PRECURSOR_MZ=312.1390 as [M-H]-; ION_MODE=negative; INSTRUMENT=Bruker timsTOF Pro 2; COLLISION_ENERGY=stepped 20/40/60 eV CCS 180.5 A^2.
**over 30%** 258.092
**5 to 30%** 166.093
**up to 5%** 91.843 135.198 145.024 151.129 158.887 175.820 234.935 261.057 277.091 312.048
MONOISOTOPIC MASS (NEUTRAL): 313.1460
What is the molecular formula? C14H23N3O3S
Annotate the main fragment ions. 258.092 C10H16N3O3S-
So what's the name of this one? rac-N-[(2R,3S)-2-(1-ethyl-1H-pyrazol-4-yl)oxan-3-yl]but-3-ene-1-sulfonamide
Suggested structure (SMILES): C=CCCS(=O)(=O)NC1CCCOC1c1cnn(CC)c1
